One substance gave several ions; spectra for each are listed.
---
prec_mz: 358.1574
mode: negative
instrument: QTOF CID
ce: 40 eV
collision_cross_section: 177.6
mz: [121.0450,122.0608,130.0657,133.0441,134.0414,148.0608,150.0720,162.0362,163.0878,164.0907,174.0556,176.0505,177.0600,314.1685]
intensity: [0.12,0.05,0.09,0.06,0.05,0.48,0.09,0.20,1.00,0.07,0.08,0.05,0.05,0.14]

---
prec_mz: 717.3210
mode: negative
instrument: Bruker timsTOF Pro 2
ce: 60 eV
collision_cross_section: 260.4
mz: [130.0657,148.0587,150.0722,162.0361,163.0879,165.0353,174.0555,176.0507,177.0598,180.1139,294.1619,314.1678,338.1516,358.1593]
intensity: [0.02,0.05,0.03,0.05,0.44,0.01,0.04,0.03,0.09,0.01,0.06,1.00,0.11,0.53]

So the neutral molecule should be 359.1647 from 358.1574 as [M-H]-; 359.1641 from 717.3210 as [2M-H]-.
Elemental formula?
C19H22FN3O3
Exercise: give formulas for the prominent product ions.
from the [2M-H]- precursor, 338.1516 C19H20N3O3-; 314.1678 C18H21FN3O-; 174.0555 C10H8NO2-; 163.0879 C9H11N2O-; 162.0361 C9H5FNO-
Structure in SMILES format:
O=C(O)c1ccc(F)c2c1CN(C(=O)C(C)c1c(C)nn(C)c1C)CC2
